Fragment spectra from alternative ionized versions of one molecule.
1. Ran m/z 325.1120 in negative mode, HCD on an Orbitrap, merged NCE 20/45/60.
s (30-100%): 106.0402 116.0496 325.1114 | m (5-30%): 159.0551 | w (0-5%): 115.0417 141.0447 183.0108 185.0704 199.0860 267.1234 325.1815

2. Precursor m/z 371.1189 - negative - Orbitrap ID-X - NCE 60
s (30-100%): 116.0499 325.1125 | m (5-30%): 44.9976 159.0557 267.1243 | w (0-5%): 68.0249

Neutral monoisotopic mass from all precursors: 326.1193 from 325.1120 as [M-H]-; 326.1207 from 371.1189 as [M+HCOO]-.
1. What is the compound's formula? C17H18N4OS
2. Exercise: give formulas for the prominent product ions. from the [M-H]- precursor, 159.0551 C9H7N2O-, 116.0496 C8H6N-
3. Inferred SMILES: c1c(C(=O)NC2CCN(c3nccs3)CC2)ccc2cc[nH]c12
